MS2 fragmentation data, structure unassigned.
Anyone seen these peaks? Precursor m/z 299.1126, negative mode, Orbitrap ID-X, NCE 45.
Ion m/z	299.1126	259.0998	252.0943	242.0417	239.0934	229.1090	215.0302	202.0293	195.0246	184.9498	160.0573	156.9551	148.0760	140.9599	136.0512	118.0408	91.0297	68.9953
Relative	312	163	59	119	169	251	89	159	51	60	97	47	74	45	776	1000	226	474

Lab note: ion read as [M-H]-, so M = 299.1126 + 1.0073 = 300.1199 Da.
How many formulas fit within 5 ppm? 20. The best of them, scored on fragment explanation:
C13H15F3N4O +0.3 ppm, 80%
C11H12N10O +1.1 ppm, 73%
C16H14F2N4 +4.1 ppm, 41%
C9H17N8O2P -4.4 ppm, 65%
m/z 68.9953 fits C13H15F3N4O (as CF3-) and rules out C11H12N10O.
C13H15F3N4O was retained as the molecular formula: +0.3 ppm, RDBE 7, best fragment agreement.
Fragment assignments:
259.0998 C13H12FN4O-, loss of F2H2
252.0943 C12H12F2N3O-, loss of CH2FN
242.0417 C9H5F3N4O-, loss of C4H9
239.0934 C13H11N4O-, loss of F3H3
229.1090 C12H13N4O-, loss of CHF3
202.0293 C9H3FN4O-, loss of C4H11F2
118.0408 C6H4N3-, loss of C7H10F3NO
68.9953 CF3-, loss of C12H14N4O
Fragment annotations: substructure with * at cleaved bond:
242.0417 *C(NC(=O)c1ccnc2[nH]ncc12)C(F)(F)F
229.1090 *C(NC(=O)c1ccnc2[nH]ncc12)C(C)(C)C
118.0408 *c1ccnc2[nH]ncc12
68.9953 *C(F)(F)F
Structure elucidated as CC(C)(C)C(NC(=O)c1ccnc2[nH]ncc12)C(F)(F)F; its formula is C13H15F3N4O.
